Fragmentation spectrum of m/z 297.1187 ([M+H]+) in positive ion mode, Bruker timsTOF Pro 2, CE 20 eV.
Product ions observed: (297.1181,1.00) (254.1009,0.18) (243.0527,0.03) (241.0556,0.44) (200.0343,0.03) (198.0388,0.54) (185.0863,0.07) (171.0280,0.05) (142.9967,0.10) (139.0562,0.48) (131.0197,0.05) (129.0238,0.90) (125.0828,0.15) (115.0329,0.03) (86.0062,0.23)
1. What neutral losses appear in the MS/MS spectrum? C4H8 (butene) to 241.0556
2. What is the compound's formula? C13H17FN4OS
3. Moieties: thioether; benzene ring; aryl fluoride
4. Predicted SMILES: CC(C)Cn1nnnc1SCCOc1ccccc1F
